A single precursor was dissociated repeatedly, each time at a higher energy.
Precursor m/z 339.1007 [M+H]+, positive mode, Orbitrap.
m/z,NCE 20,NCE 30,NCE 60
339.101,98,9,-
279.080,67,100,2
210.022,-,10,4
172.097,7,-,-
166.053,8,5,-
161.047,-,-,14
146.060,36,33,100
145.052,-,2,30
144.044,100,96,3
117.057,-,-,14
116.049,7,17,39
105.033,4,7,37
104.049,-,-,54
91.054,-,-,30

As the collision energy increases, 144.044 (C9H6NO+) gives way to 146.060 (C9H8NO+) as the dominant ion.
1. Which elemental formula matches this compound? C15H18N2O5S
2. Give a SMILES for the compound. CC(C)C(NS(=O)(=O)c1cnc(-c2ccccc2)o1)C(=O)OC
